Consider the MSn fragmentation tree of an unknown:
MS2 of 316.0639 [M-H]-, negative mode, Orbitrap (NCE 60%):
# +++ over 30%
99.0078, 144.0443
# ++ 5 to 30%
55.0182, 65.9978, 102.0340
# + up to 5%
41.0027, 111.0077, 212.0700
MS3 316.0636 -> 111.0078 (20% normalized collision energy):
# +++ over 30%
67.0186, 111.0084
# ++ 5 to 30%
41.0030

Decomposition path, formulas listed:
C16H14NO4S- -(C11H11NOS)-> C5H3O3-
formula: C16H15NO4S
smiles: O=C(O)CC1CC(C(=O)c2ccccc2)=C2SCCN2C1=O
